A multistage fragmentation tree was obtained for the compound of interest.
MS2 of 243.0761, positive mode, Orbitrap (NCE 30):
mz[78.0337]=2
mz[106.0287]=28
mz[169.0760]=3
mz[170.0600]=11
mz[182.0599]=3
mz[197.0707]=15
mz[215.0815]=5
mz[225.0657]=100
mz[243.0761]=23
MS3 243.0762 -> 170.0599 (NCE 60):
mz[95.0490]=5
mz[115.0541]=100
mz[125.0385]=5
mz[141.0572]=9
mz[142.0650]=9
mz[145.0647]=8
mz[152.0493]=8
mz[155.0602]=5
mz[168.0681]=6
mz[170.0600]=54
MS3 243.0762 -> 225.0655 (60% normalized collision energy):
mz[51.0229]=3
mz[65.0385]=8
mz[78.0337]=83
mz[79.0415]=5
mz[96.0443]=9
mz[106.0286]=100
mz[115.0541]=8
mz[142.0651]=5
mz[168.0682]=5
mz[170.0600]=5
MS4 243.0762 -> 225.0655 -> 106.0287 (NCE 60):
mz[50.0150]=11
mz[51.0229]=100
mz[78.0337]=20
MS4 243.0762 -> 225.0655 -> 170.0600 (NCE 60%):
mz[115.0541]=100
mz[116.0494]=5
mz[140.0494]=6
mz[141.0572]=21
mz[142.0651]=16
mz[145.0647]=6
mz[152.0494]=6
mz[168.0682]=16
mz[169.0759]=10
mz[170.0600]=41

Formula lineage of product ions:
C13H11N2O3+ -(H2O)-> C13H9N2O2+ -(C7H5NO)-> C6H4NO+
C13H11N2O3+ -(H2O)-> C13H9N2O2+ -(C2HNO)-> C11H8NO+
By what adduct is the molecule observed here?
[M+H]+
Neutral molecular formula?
C13H10N2O3
Please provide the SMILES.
O=C(O)c1cccc(NC(=O)c2cccnc2)c1
Structure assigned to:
3-[(pyridin-3-ylcarbonyl)amino]benzoic acid
